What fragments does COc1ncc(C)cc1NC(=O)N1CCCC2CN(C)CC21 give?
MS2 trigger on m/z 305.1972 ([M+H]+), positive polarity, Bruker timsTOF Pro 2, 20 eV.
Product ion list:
MAJOR (>30%)	141.139 [C8H17N2+] 167.118 [C9H15N2O+] 305.197 [C16H25N4O2+]
MODERATE (5-30%)	111.056 165.067 [C8H9N2O2+] 274.155 [C15H20N3O2+]
MINOR (<5%)	99.056 [C4H7N2O+] 124.077 [C7H10NO+]
CCS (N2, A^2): 178.1
